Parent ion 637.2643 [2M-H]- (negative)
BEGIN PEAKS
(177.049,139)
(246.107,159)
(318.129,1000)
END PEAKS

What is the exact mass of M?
319.1354
Which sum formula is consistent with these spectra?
C16H21N3O2S
Product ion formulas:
246.107 C13H16N3S-; 177.049 C9H9N2S-
From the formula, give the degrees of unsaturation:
8
What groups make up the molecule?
carboxylic acid, tertiary amine, benzene ring, piperazine, thiazole
Can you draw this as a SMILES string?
C(CN1CCN(c2nc3cccc(C)c3s2)C(C)C1)C(=O)O
Instrument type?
Bruker timsTOF Pro 2
Energy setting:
40 eV
CCS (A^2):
248.7
